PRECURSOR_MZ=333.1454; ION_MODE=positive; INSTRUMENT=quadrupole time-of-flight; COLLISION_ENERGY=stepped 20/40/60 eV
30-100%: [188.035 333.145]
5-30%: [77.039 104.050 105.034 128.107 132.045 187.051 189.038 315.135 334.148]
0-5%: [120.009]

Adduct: [M+H]+
Formula: C17H20N2O5
Groups: amide, alcohol, pyridine, furan
Smiles: O=C(NCC1(CCO)CCOC1)c1ccc(-c2ccco2)[nH]c1=O
